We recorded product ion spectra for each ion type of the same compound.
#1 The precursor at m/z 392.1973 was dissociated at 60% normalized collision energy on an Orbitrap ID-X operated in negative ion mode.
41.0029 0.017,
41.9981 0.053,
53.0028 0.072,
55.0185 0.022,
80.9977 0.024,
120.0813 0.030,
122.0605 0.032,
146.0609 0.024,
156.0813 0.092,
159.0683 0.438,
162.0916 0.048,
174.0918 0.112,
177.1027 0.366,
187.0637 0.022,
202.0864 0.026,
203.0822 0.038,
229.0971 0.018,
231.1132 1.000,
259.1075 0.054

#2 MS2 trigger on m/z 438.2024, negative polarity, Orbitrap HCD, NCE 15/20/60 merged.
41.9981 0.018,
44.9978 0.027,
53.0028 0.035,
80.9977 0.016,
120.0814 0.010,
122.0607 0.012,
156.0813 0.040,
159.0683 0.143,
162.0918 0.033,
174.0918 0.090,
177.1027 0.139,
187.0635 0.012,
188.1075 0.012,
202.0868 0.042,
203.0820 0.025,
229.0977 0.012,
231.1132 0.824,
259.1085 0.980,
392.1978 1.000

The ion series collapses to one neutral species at 393.2046 from 392.1973 as [M-H]-; 393.2042 from 438.2024 as [M+HCOO]-.
1. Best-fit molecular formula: C23H27N3O3
2. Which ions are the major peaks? from the [M+HCOO]- precursor, 392.1978 C23H26N3O3-; 259.1085 C14H15N2O3-; 231.1132 C13H15N2O2-; 177.1027 C10H13N2O-; 159.0683 C10H9NO-
3. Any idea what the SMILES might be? CCc1ccccc1N1CC(C(=O)Nc2ccc(CC(=O)N(C)C)cc2)CC1=O
